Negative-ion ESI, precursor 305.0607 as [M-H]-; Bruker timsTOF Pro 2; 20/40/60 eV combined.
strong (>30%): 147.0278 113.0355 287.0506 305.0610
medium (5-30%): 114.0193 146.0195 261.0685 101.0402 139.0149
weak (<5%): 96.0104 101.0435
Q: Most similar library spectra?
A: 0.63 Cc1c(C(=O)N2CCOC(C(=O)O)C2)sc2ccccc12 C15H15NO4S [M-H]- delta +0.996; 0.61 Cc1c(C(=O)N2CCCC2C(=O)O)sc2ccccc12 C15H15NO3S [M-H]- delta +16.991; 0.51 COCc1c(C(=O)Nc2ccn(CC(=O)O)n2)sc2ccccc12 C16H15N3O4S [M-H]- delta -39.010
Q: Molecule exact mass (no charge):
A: 306.0674
Q: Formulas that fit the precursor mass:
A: C14H14N2O4S (+1.8 ppm), C7H9ClF2N10 (+3.8 ppm), C12H11FN6OS (-6.3 ppm), C14H14F4OS (-7.1 ppm), C10H20ClFO5S (-7.9 ppm); 70 CHNOPSFCl formulas within 10 ppm
Q: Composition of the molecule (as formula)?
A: C14H14N2O4S
Q: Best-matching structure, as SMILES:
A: Cc1c(C(=O)NC(CC(N)=O)C(=O)O)sc2ccccc12
